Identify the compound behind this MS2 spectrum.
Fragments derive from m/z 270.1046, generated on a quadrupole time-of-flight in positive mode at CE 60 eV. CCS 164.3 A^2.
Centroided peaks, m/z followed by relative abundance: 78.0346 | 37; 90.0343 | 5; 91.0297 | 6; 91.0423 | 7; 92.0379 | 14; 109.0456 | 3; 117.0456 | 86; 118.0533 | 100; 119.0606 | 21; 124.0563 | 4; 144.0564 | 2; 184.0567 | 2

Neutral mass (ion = [M+H]+): 270.1046 - 1.0073 = 269.0973 Da.
Accurate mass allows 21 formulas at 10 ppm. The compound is C15H12FN3O (+3.3 ppm, 11 rings plus double bonds).
Interpretation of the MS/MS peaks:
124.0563 C7H7FN+, loss of C8H6N2O
119.0606 C7H7N2+, loss of C8H6FNO
90.0343 C6H4N+, loss of C9H9FN2O
Likely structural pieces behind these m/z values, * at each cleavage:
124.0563 *Nc1ccc(F)cc1C
119.0606 *c1ccc2nccn2c1
Output: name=N-(4-fluoro-2-methylphenyl)imidazo[1,2-a]pyridine-6-carboxamide; formula=C15H12FN3O; smiles=Cc1cc(F)ccc1NC(=O)c1ccc2nccn2c1
